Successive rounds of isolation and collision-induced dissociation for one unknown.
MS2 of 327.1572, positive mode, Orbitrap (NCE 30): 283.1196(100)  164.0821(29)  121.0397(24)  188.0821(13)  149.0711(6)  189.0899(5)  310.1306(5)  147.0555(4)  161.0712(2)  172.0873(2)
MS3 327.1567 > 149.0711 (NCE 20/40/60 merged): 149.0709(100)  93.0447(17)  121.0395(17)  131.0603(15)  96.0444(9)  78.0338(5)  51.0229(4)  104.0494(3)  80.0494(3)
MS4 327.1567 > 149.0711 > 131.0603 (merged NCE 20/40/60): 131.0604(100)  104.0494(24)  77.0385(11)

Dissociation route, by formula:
C16H19N6O2+ -(C8H10N4O)-> C8H9N2O+ -(H2O)-> C8H7N2+
{"adduct": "[M+H]+", "formula": "C16H18N6O2", "smiles": "Cc1ncncc1C(=O)N1CCN(c2ncccc2C(N)=O)CC1"}
